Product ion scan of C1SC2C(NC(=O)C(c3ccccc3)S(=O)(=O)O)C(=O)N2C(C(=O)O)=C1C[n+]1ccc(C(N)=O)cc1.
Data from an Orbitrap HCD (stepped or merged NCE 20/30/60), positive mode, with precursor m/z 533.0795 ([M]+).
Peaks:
INTENSE [>30%]: m/z 260.081; 123.055 [C6H7N2O+]; 101.107; 156.011 [C6H6NO2S+]
MODERATE [5-30%]: m/z 174.055 [C10H8NO2+]; 91.054 [C7H7+]; 232.087; 256.028 [C10H10NO5S+]
